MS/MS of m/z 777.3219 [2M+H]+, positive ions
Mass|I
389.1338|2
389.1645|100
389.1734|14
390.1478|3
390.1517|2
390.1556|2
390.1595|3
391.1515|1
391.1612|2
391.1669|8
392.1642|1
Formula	C19H24N4O3S
Fragments	389.1645 C19H25N4O3S+
Rdbe	10
Instrument	Bruker timsTOF Pro 2
Collision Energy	40 eV
Ccs	280.4
